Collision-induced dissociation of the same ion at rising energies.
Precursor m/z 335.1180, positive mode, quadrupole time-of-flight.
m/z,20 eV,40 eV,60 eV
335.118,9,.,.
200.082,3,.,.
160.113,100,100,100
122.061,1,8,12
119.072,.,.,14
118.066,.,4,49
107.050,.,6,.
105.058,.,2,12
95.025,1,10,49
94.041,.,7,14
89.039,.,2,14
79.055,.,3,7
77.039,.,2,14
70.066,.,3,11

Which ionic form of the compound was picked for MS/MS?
[M+H]+
Formula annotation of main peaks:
118.066 C8H8N+, 105.058 C7H7N+, 95.025 C4H3N2O+, 94.041 C4H4N3+, 89.039 C7H5+, 77.039 C6H5+, 70.066 C4H8N+
Give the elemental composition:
C15H18N4O3S
What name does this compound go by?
N-{[4-(pyrrolidine-1-sulfonyl)phenyl]methyl}-1H-pyrazole-3-carboxamide
What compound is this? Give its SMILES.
O=C(NCc1ccc(S(=O)(=O)N2CCCC2)cc1)c1cc[nH]n1
